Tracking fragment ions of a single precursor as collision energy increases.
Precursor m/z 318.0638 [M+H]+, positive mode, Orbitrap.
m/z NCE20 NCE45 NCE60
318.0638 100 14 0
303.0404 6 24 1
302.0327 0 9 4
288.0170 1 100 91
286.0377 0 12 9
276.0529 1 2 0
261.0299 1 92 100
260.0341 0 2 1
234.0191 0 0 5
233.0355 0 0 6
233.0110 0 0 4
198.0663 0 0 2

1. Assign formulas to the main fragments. 303.0404 C14H10ClN3O3+, 288.0170 C13H7ClN3O3+, 286.0377 C14H9ClN3O2+
2. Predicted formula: C15H12ClN3O3
3. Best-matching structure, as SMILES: Clc1cc(-c2nc3ncccc3o2)cc(NC(C)=O)c1OC
